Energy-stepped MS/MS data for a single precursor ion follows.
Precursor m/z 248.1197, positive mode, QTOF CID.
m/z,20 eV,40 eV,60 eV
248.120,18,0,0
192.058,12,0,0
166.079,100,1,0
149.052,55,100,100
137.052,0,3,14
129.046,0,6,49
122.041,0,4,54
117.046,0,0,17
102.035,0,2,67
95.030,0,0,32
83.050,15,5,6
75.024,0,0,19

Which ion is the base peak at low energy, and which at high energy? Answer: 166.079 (C8H9FN3+) and 149.052 (C8H6FN2+), respectively.
- Precursor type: [M+H-CH3OH]+
- Candidate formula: C14H18FN3O2
- Elucidated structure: COC(C)(C)CC(=O)NCc1nc2c(F)cccc2[nH]1
